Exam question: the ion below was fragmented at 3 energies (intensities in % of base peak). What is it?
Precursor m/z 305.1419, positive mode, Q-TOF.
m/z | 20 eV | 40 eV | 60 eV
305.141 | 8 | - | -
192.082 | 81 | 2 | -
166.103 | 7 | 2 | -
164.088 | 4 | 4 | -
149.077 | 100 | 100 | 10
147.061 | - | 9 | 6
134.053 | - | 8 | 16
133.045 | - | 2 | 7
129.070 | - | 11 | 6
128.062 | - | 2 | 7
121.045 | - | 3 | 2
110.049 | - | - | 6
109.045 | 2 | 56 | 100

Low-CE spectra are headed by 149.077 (C10H10F+); high-CE spectra are headed by 109.045 (C7H6F+).
{"adduct": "[M+H]+", "formula": "C15H17FN4O2", "name": "3-(3-fluorophenyl)-N-[(4-methyl-1,2,5-oxadiazol-3-yl)methyl]pyrrolidine-1-carboxamide", "smiles": "Cc1nonc1CNC(=O)N1CCC(c2cccc(F)c2)C1"}
